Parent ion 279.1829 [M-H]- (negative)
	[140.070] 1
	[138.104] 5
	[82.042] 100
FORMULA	C14H24N4O2
RDBE	5
SMILES	CC(C)(C)n1nccc1NC(=O)NC1CCCCC1O
INSTRUMENT	Bruker timsTOF Pro 2
COLLISION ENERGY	40 eV
CCS	174.4
